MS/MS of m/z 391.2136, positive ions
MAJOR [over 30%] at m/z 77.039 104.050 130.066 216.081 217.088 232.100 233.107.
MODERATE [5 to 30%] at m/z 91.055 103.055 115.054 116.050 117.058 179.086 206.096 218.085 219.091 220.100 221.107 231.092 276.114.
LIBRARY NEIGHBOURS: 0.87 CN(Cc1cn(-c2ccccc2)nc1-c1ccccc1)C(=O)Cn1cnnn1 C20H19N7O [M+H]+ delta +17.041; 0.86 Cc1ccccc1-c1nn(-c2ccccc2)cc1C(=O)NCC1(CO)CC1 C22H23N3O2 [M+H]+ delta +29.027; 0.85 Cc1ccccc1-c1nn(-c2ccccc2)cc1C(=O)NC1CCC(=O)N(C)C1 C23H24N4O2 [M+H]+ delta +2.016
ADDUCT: [M+H]+
FORMULA: C23H26N4O2
FRAGMENTS: 233.107 C16H13N2+, 232.100 C16H12N2+, 217.088 C16H11N+, 216.081 C16H10N+, 104.050 C7H6N+
GROUPS: alcohol; urea; benzene ring; pyrazole
SMILES: c1(-n2cc(CNC(=O)NC3CCC(O)CC3)c(-c3ccccc3)n2)ccccc1
INSTRUMENT: Bruker timsTOF Pro 2
COLLISION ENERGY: 60 eV
CCS: 209.0
